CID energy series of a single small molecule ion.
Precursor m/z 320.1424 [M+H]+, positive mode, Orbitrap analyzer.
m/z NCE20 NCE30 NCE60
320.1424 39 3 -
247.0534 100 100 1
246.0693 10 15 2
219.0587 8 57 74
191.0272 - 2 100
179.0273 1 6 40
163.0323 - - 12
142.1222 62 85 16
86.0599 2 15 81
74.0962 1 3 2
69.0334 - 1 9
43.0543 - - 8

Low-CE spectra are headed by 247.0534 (C12H11N2O2S+); high-CE spectra are headed by 191.0272 (C9H7N2OS+).
1. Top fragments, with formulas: 247.0534 C12H11N2O2S+, 246.0693 C12H12N3OS+, 219.0587 C11H11N2OS+, 191.0272 C9H7N2OS+, 179.0273 C8H7N2OS+, 163.0323 C8H7N2S+, 142.1222 C8H16NO+, 86.0599 C4H8NO+
2. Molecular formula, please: C16H21N3O2S
3. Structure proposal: CCC(C)NC(=O)CCCn1nc(-c2cccs2)ccc1=O
